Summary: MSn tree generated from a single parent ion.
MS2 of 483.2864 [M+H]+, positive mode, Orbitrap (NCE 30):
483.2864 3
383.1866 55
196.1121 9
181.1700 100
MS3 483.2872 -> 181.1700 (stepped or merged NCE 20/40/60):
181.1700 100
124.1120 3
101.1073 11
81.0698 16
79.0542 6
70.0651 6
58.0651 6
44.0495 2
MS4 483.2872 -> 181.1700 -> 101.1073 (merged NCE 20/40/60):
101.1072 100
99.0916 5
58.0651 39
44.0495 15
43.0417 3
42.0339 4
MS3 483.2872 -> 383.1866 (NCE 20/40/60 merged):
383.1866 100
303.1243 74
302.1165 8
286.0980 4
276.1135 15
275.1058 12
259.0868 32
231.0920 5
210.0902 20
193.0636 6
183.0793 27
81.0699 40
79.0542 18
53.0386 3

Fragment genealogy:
C29H35N6O+ -(C18H14N4O)-> C11H21N2+ -(C6H8)-> C5H13N2+
C29H35N6O+ -(C5H12N2)-> C24H23N4O+
Q: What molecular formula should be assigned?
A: C29H34N6O
Q: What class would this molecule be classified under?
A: Benzenoids > Benzene and substituted derivatives > Diphenylethers
Q: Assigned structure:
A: CN1CCN(C2CCC(n3cc(-c4ccc(Oc5ccccc5)cc4)c4c(N)ncnc43)CC2)CC1
